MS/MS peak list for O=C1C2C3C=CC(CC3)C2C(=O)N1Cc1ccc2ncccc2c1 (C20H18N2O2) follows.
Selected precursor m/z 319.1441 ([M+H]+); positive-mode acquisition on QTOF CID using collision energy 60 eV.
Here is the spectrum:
mass:239.0822, rel_int:100, label:C14H11N2O2+
mass:157.0766, rel_int:52, label:C10H9N2+
mass:143.0738, rel_int:49, label:C10H9N+
mass:142.0658, rel_int:38, label:C10H8N+
mass:183.0923, rel_int:35, label:C12H11N2+
mass:211.0872, rel_int:28, label:C13H11N2O+
mass:129.0578, rel_int:26, label:C9H7N+
mass:155.0609, rel_int:22, label:C10H7N2+
